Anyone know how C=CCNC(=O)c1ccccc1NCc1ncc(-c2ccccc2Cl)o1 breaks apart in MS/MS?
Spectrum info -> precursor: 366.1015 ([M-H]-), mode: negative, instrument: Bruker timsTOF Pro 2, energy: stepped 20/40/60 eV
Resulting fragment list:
65.9992 21 C3NO-
145.0404 15 C8H5N2O-
178.0068 100 C9H5ClNO-
185.0708 3 C11H9N2O-
187.0876 17 C11H11N2O-
366.1025 10 C20H17ClN3O2-
CCS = 186.7
